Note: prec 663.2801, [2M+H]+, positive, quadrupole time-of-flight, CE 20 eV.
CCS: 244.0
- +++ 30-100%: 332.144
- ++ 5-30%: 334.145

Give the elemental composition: C17H21N3O2S. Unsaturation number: 9.
